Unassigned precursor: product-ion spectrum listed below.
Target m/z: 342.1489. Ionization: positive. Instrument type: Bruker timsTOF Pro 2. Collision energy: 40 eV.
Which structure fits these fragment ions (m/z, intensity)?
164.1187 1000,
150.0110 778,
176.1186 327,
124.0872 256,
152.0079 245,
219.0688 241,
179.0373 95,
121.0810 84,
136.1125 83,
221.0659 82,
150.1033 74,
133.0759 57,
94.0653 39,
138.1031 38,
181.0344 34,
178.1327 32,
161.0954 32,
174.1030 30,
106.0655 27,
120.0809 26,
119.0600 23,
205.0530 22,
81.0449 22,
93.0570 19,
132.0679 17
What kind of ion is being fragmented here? [M+H]+. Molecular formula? C18H20ClN5. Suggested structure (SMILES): CN(C)c1ccc(C2CCCN2Cc2ccc(C#N)cc2Cl)nn1.
